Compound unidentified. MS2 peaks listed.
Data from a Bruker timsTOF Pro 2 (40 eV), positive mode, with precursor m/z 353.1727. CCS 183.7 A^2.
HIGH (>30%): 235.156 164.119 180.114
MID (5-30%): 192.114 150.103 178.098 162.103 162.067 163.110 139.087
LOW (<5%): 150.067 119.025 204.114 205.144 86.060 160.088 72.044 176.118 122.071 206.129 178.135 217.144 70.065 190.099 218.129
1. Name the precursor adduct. [M+H]+
2. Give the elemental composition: C18H20N6O2
3. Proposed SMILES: N#Cc1c[nH]c(C(=O)N2CCOC(c3ccnc(N4CCCC4)n3)C2)c1
